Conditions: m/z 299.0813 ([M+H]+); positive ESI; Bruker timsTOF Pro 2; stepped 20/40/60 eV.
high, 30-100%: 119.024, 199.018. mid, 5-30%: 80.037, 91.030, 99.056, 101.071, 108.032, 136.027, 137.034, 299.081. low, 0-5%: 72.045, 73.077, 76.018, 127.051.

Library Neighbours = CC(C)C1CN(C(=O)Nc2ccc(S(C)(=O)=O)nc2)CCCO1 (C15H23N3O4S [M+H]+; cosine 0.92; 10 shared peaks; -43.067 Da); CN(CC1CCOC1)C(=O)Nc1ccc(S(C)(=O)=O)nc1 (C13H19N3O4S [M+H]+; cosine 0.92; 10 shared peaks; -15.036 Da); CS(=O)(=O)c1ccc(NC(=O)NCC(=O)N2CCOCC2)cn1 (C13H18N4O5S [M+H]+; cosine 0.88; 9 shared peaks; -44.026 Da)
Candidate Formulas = C11H20ClFN2S2 (-0.1 ppm), C11H14N4O4S (+1.5 ppm), C11H12ClFN6O (-1.6 ppm); 54 CHNOPSFCl formulas within 10 ppm
Formula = C11H14N4O4S
Fragments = 199.018 C7H7N2O3S+; 127.051 C5H7N2O2+; 119.024 C6H3N2O+; 108.032 C5H4N2O+; 101.071 C4H9N2O+; 99.056 C4H7N2O+; 91.030 C5H3N2+; 80.037 C4H4N2+
Smiles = CS(=O)(=O)c1ccc(NC(=O)N2CCNC(=O)C2)cn1
